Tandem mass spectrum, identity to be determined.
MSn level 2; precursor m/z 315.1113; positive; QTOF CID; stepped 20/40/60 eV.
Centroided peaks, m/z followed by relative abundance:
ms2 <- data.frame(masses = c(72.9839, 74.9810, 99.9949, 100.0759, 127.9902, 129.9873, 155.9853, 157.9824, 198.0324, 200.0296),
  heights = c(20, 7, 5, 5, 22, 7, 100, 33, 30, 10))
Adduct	[M+H]+
Formula	C14H19ClN2O4
Smiles	COC(=O)CCCNC(=O)c1cnc(OC(C)C)c(Cl)c1
